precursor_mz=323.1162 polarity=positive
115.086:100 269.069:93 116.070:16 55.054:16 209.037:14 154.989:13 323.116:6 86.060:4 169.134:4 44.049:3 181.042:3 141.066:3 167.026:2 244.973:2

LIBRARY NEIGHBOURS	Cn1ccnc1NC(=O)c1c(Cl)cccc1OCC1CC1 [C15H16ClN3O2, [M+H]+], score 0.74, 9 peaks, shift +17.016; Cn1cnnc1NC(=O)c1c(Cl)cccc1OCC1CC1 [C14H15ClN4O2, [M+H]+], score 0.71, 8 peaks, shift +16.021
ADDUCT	[M+H]+
NEUTRAL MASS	322.1084
FORMULA	C16H19ClN2O3
FRAGMENTS	269.069 C12H14ClN2O3+, 209.037 C11H10ClO2+, 154.989 C7H4ClO2+, 115.086 C5H11N2O+, 55.054 C4H7+
GROUPS	amide, benzene ring, aryl chloride
SMILES	CNC(=O)C1CN(C(=O)c2c(Cl)cccc2OCC2CC2)C1
INSTRUMENT	Orbitrap ID-X
COLLISION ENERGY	NCE 20
